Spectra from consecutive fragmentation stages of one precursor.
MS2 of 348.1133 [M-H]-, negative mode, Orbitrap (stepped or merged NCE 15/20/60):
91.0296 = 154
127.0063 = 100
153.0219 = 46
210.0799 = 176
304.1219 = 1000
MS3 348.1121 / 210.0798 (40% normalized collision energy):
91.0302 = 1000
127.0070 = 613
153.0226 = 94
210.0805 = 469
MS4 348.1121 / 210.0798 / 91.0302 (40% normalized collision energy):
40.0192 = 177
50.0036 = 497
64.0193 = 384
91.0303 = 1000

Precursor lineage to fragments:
C17H19ClN3O3-, minus C7H6O3 gives C10H13ClN3-, minus C5H10ClN gives C5H3N2-
Assigned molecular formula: C17H20ClN3O3. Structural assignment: O=C(O)C1(C(=O)N2CCC(Nc3ncccc3Cl)CC2)CC=CC1.
